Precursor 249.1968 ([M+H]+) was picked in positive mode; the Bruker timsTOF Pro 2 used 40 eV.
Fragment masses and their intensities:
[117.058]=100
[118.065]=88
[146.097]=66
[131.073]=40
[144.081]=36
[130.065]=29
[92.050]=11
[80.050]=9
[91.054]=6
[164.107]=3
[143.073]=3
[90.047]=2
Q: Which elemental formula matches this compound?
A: C15H24N2O
Q: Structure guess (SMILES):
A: CC(C)C(O)CNC(c1ccccn1)C1CCC1
